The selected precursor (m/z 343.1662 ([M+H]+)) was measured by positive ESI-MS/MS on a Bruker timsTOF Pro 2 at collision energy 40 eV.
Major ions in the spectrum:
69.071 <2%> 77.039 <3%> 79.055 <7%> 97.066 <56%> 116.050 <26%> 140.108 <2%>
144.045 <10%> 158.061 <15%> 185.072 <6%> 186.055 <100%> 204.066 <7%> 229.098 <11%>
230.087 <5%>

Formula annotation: C19H22N2O4
What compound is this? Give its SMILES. Cc1oc(-c2ccccc2)nc1C(=O)N1CCOC2(CCCOC2)C1
